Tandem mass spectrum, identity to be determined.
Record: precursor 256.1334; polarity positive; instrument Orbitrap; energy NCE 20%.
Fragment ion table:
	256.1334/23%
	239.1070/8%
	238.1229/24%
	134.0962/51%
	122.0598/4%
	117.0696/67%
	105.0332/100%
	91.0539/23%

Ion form [M+H]+; neutral M computed as 256.1334 - 1.0073 = 255.1261.
Searched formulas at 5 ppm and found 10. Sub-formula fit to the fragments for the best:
C16H17NO2 +0.8 ppm, 100%
C9H17N7S -1.9 ppm, 54%
C6H15F2N7O2 +2.3 ppm, 100%
C13H18FNO3 -3.7 ppm, 100%
Rather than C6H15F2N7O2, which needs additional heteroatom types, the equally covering C16H17NO2 is selected (+0.8 ppm, RDBE 9).
Explained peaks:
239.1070 C16H15O2+, loss of ammonia (H3N)
238.1229 C16H16NO+, loss of water (H2O)
134.0962 C9H12N+, loss of C7H6O2
122.0598 C7H8NO+, loss of C9H10O
117.0696 C9H9+, loss of C7H9NO2
105.0332 C7H5O+, loss of C9H13NO; benzoyl
91.0539 C7H7+, loss of C9H11NO2; benzyl/tropylium
Portions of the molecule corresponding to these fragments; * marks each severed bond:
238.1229 *CC(Cc1ccccc1)NC(=O)c1ccccc1
134.0962 *CC(Cc1ccccc1)N*
122.0598 *NC(=O)c1ccccc1
117.0696 *CC(*)Cc1ccccc1
The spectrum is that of N-benzoylphenylalaninol, C16H17NO2, SMILES C(CO)(Cc1ccccc1)NC(=O)c1ccccc1.
Can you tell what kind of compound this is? Benzenoids > Benzene and substituted derivatives > Phenethylamines
